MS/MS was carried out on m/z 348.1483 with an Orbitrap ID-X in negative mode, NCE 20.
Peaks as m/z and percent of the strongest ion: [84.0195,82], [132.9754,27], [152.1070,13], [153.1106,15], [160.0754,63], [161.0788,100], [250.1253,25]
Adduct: [M+Cl]-
Formula: C18H23N3O2
Smiles: C(NC(=O)c1ccc(=O)n(CCN(C)C)c1)c1cccc(C)c1
Name: 1-[2-(DIMETHYLAMINO)ETHYL]-N-[(3-METHYLPHENYL)METHYL]-6-OXO-1,6-DIHYDROPYRIDINE-3-CARBOXAMIDE
